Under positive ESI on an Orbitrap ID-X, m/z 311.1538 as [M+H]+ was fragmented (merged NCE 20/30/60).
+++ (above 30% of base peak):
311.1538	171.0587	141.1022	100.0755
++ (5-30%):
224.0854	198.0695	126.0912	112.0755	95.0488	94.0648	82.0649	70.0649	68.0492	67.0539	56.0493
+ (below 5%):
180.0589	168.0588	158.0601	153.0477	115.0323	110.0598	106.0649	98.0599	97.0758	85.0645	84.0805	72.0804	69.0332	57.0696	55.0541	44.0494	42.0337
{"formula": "C14H22N4O2S", "smiles": "N1(c2nc(C3CCOCC3)ns2)CC(N2CCOCC2)C1"}
